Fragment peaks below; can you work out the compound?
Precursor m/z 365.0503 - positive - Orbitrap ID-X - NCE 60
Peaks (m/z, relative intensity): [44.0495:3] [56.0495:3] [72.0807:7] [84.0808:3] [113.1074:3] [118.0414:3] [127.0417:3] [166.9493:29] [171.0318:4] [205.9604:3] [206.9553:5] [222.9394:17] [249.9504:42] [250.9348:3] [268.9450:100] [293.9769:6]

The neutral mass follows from [M+H]+ as 365.0503 - 1.0073 = 364.0430 Da.
The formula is C16H17BrN2O3 (+2.1 ppm, RDBE 9).
Proposed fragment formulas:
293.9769 C12H9BrNO3+, loss of C4H9N
249.9504 C10H5BrNO2+, loss of C6H13NO
222.9394 C9H4BrO2+, loss of C7H14N2O
171.0318 C10H5NO2+, loss of C6H13BrNO
84.0808 C5H10N+, loss of C11H8BrNO3
72.0807 C4H10N+, loss of C12H8BrNO3
56.0495 C3H6N+, loss of C13H12BrNO3
Structural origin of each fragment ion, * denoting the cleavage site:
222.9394 *c1cc2cc(Br)ccc2oc1=O
What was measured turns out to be c1c(Br)ccc2oc(=O)c(C(=O)N3CCN(CC)CC3)cc12, i.e. C16H17BrN2O3.
